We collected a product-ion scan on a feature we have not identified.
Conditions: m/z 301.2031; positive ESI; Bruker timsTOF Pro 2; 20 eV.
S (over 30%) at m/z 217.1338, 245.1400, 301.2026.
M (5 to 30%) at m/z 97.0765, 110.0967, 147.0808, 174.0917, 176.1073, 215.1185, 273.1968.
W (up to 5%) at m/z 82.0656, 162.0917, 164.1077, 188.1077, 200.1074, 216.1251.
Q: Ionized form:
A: [M+H]+
Q: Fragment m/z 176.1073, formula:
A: C11H14NO+
Q: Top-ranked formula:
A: C17H24N4O
Q: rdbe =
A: 8
Q: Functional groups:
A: tertiary amine; benzene ring
Q: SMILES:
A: O1CCN(Cc2cn(C(C)(C)C)nn2)Cc2cc(C)ccc21
